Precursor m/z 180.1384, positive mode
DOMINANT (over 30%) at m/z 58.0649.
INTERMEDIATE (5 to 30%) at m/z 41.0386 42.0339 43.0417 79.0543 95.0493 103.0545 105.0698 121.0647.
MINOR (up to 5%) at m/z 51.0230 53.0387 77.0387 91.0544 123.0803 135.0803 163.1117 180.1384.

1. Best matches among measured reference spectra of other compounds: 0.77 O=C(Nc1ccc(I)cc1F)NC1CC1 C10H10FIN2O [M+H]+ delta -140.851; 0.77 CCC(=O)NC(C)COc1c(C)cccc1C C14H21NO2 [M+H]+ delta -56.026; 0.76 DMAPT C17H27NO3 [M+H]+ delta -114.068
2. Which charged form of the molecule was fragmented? [M+H]+
3. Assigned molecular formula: C11H17NO
4. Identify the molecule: Mexiletine
5. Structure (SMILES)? Cc1cccc(C)c1OCC(C)N
6. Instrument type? Orbitrap ID-X, MSn scans merged into one pseudo-MS2
7. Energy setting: merged NCE 15/20/30/40/60
